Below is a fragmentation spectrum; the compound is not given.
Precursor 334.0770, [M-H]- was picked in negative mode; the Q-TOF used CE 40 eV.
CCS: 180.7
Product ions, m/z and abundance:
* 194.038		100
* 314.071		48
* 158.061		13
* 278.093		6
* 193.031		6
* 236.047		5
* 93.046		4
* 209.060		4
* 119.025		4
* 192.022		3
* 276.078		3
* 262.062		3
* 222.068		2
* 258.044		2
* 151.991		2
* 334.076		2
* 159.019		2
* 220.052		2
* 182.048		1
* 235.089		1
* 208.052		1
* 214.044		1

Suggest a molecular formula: C16H15ClFN3O2. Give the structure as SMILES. CC(C)(F)C(=O)Nc1ccc(C(=O)Nc2cccnc2)c(Cl)c1. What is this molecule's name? 2-chloro-4-(2-fluoro-2-methylpropanamido)-N-(pyridin-3-yl)benzamide.
